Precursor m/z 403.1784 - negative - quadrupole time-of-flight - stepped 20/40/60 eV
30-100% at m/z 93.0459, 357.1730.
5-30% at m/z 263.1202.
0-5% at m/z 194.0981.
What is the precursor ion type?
[M+HCOO]-
Formulas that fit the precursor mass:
C9H21F3N10O2 (+0.3 ppm), C19H23FN4O2 (-0.9 ppm), C14H32ClN2O4P (+3.8 ppm), C9H27ClN10OS (+6.5 ppm); 57 CHNOPSFCl formulas within 10 ppm
What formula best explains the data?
C19H23FN4O2
Give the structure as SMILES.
CC(NC(=O)Nc1cccnc1)c1cc(F)ccc1N1CCC(O)CC1
